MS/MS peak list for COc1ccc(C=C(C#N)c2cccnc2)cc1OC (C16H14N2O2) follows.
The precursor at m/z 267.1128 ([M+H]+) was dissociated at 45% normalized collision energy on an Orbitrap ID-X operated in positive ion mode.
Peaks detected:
tall: [223.0870 251.0818]
medium: [205.0765 206.0843 222.0793 224.0710 233.0714 235.0871 252.0898 267.1133]
short: [195.0920 224.0950]
